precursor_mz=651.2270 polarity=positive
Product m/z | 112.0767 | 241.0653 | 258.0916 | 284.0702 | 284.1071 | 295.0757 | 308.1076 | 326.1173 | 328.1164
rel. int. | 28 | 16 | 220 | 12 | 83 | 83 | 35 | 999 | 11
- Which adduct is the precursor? [2M+H]+
- Composition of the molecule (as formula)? C14H19N3O4S
- What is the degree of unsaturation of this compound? 7
- Can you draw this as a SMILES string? CNC(=O)c1ccc(S(=O)(=O)N2CCNC(=O)CC2C)cc1
- Compound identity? N-methyl-4-[(7-methyl-5-oxo-1,4-diazepan-1-yl)sulfonyl]benzamide
- Instrument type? Bruker timsTOF Pro 2
- Which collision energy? 40 eV
- Collision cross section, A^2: 242.5
